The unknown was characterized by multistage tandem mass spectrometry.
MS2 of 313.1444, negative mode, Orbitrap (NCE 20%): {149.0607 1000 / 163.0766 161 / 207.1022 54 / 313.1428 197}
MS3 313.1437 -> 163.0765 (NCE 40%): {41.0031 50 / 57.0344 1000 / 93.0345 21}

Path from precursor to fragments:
C19H21O4- -(C9H10O2)-> C10H11O2-
adduct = [M-H]-
formula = C19H22O4
class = Phenylpropanoids and polyketides > Diarylheptanoids > Linear diarylheptanoids
np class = Shikimates and Phenylpropanoids; Diarylheptanoids
smiles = O=C(CCc1ccc(O)cc1)CC(O)CCc1ccc(O)cc1
name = Platyphyllonol
